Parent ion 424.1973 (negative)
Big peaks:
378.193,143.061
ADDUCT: [M+HCOO]-
FORMULA: C21H25N5O2
SMILES: Cn1cncc1CC(=O)NC1CC(Cn2ccnc2-c2ccccc2)CC1O
INSTRUMENT: Bruker timsTOF Pro 2
COLLISION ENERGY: 20/40/60 eV combined
CCS: 283.9
